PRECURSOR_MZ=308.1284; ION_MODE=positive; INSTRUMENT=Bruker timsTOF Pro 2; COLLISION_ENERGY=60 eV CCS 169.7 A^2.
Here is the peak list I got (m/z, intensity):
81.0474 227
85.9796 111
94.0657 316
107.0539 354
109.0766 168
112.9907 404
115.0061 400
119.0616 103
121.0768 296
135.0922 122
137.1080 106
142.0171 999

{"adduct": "[M+H]+", "formula": "C14H18ClN5O", "smiles": "CCn1cc(C2OCCC2CNc2ncc(Cl)cn2)cn1"}
